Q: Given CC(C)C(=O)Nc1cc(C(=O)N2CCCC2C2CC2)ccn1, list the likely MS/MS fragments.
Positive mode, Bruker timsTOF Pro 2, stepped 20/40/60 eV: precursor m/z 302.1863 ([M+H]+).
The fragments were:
93.046;2.5 = C5H5N2+ / 94.053;10.8 = C5H6N2+ / 95.061;3.2 = C5H7N2+ / 121.041;4.7 = C6H5N2O+ / 138.067;3.5 / 150.067;2.3 = C7H8N3O+ / 163.087;2.5 = C9H11N2O+ / 191.083;24.0 = C10H11N2O2+ / 204.150;2.3 = C12H18N3+ / 232.145;32.6 = C13H18N3O+ / 260.140;3.1 = C14H18N3O2+ / 274.192;3.2 = C16H24N3O+ / 284.176;8.0 = C17H22N3O+ / 302.188;100.0 = C17H24N3O2+
